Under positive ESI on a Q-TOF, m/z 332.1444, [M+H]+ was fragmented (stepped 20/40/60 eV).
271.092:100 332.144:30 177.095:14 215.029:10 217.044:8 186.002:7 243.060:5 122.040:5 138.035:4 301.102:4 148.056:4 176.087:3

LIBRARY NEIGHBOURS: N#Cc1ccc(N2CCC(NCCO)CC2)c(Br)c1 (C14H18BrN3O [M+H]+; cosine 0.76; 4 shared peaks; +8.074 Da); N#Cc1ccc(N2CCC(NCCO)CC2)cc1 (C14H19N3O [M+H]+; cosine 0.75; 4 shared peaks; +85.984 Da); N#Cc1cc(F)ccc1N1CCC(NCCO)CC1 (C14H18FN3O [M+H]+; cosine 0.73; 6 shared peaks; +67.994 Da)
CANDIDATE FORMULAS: C22H18FNO (-0.4 ppm), C14H22FN3O3S (+1.6 ppm), C12H19F2N7S (-5.9 ppm); 53 CHNOPSFCl formulas within 10 ppm
FORMULA: C14H22FN3O3S
FRAGMENTS: 271.092 C12H16FN2O2S+; 217.044 C8H10FN2O2S+; 215.029 C8H8FN2O2S+
GROUPS: alcohol, secondary amine, aniline nitrogen, sulfonamide, benzene ring, piperidine, aryl fluoride
SMILES: CNS(=O)(=O)c1ccc(N2CCC(NCCO)CC2)c(F)c1
